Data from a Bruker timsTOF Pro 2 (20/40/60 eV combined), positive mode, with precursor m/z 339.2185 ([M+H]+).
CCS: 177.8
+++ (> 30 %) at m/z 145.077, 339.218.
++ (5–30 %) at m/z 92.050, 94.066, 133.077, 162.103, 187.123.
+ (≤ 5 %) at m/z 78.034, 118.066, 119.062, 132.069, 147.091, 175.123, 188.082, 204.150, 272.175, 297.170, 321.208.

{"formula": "C20H26N4O", "smiles": "c1cccn1C(C)CC(=O)NCCc1nc2ccccc2n1C(C)C"}
